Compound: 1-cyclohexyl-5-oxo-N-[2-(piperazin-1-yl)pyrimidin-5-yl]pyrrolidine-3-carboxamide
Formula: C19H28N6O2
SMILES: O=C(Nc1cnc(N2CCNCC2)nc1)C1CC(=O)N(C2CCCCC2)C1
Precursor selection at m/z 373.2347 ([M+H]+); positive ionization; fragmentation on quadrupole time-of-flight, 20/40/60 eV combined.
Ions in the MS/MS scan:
373.235 100 | 291.157 13 | 262.130 24 | 248.115 13
234.136 9 | 231.088 10 | 219.088 37 | 217.109 2
191.093 49 | 163.062 3 | 137.082 6 | 112.113 4
CCS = 185.2
